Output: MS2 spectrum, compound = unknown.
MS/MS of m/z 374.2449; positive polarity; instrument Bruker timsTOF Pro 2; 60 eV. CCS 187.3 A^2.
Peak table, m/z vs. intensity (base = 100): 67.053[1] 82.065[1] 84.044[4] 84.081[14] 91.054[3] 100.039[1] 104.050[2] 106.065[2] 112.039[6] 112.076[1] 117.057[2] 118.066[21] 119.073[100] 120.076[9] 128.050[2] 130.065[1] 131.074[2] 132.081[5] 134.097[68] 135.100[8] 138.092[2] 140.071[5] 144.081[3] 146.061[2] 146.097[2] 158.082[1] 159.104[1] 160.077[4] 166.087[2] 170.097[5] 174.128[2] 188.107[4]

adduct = [M+H]+
formula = C21H31N3O3
smiles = CCc1ccccc1N1CC(C(=O)N2CCC(OCCCN)CC2)CC1=O
